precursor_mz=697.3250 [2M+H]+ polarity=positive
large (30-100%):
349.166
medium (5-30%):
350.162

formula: C20H20N4O2
fragments: 349.166 C20H21N4O2+
rdbe: 13
instrument: Bruker timsTOF Pro 2
collision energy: 20 eV
ccs: 273.1
